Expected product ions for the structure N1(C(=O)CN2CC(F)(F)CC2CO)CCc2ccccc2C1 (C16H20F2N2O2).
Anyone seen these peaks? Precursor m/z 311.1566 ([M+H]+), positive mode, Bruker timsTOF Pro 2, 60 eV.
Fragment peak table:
{"peaks": [[150.073, 100], [81.034, 49], [102.072, 27], [82.065, 20], [73.045, 14], [80.050, 13], [132.062, 12], [86.040, 11], [88.057, 10], [100.056, 9], [112.056, 9], [120.063, 9], [74.040, 8], [101.040, 7], [106.047, 7], [130.066, 6], [85.045, 5], [122.078, 4], [76.057, 3], [121.046, 3]]}
